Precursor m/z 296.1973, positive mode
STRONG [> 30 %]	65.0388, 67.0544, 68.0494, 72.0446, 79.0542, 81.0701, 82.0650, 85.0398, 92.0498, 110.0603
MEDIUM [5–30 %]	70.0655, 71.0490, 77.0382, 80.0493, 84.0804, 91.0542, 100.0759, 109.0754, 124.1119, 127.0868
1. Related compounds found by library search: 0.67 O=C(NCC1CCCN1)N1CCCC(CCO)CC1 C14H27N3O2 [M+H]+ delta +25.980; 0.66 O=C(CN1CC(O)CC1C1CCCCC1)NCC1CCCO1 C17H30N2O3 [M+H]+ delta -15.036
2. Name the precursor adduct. [M+H]+
3. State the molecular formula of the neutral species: C15H25N3O3
4. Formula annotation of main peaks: 110.0603 C6H8NO+; 85.0398 C3H5N2O+; 72.0446 C3H6NO+
5. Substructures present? urea
6. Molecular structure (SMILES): C(CCC1CCCCO1)NC(=O)Nc1c(CC)noc1C
7. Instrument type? Bruker timsTOF Pro 2
8. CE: 60 eV
9. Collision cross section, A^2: 172.8
